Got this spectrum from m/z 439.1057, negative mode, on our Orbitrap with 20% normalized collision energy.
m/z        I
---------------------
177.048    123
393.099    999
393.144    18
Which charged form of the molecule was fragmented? [M+HCOO]-. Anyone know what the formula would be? C18H17F3N4OS. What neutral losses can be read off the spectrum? CH2O2 (formic acid from the adduct) to 393.099. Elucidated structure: c1(C)nn(CCNC(=O)c2ccc(C(F)(F)F)nc2)c(C)c1-c1ccsc1.
